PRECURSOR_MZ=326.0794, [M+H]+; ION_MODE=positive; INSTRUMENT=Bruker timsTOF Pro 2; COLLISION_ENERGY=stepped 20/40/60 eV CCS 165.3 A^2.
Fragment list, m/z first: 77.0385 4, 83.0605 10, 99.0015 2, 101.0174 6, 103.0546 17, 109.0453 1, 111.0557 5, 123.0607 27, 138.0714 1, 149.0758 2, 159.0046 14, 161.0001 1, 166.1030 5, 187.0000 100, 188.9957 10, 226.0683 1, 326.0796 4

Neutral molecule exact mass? 325.0719. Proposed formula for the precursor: C14H17FN3OS2+. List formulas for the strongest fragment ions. 187.0000 C6H7N2OS2+; 159.0046 C5H7N2S2+; 123.0607 C8H8F+; 103.0546 C8H7+; 101.0174 C3H5N2S+. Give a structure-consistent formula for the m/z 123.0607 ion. C8H8F+. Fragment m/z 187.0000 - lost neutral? C8H10FN. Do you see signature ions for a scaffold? 77.0385 = phenyl. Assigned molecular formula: C14H16FN3OS2. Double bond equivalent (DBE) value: 8. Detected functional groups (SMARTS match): amide, thioether, benzene ring, aryl fluoride. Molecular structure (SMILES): Cc1nnc(SC(C)C(=O)NCCc2ccc(F)cc2)s1.
